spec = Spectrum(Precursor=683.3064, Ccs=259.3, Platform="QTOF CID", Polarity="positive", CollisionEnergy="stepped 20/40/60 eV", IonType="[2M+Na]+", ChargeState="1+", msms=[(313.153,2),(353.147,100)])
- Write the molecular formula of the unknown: C18H22N2O4
- Calculated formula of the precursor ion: C36H44N4NaO8+
- Any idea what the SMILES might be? CNC(=O)C1(COC)CCCN1C(=O)c1cc2cc(C)ccc2o1
